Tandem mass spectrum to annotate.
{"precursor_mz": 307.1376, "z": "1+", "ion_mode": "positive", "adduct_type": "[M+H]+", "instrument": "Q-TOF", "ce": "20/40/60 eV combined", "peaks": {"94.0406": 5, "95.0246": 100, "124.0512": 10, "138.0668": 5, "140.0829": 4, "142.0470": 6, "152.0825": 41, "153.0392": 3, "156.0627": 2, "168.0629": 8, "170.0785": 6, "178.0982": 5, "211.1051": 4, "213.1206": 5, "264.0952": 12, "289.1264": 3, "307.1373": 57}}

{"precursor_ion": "C15H17F2N4O+", "formula": "C15H16F2N4O", "rdbe": "9", "groups": "amide; aniline nitrogen; benzene ring; pyrazole; aryl fluoride", "smiles": "Fc1ccc(N2CCCN(C(=O)c3cc[nH]n3)CC2)cc1F"}
